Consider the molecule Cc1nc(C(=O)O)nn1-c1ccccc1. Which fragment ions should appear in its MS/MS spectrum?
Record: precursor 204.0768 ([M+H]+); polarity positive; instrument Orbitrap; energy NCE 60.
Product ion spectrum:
- tall (over 30%): 65.0383 / 77.0382 [C6H5+] / 90.0335 / 95.0488 / 117.0444
- medium (5 to 30%): 89.0382 / 105.0444 / 204.0765 [C10H10N3O2+]
